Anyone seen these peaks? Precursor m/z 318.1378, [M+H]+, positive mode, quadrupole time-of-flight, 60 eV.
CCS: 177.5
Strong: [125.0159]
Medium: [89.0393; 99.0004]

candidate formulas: C11H24FNO6S (-1.0 ppm), C9H22Cl2FN7 (+2.4 ppm), C7H21ClFN9S (-2.5 ppm), C17H20ClN3O (+3.3 ppm); 40 CHNOPSFCl formulas within 10 ppm
formula: C17H20ClN3O
fragments: 125.0159 C7H6Cl+; 89.0393 C7H5+
rdbe: 9
smiles: CN(C)CCN(Cc1ccc(Cl)cc1)C(=O)c1ccncc1
